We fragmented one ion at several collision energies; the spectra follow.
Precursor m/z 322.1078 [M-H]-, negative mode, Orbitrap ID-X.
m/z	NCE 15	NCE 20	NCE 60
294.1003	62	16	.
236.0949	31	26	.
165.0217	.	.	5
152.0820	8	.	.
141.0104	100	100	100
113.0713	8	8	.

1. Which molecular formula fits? C14H18ClN5O2
2. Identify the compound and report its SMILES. CCCCn1nnc(NC(=O)COc2ccc(Cl)cc2C)n1
